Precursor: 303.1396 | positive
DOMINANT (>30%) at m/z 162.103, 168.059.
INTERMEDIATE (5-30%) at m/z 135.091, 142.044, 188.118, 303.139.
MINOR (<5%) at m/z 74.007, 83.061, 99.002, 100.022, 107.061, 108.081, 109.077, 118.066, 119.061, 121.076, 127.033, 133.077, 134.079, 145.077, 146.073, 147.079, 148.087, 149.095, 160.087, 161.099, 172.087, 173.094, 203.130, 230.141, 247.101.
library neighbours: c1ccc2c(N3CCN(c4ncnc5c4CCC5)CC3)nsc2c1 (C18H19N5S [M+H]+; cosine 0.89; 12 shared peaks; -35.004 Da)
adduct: [M+H]+
neutral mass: 302.1314
formula: C14H18N6S
fragments: 188.118 C11H14N3+; 168.059 C7H10N3S+; 162.103 C9H12N3+
smiles: C1CCc2c1ncnc2N1CCN(c2nnc(C)s2)CC1
instrument: Bruker timsTOF Pro 2
collision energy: 40 eV
ccs: 167.3
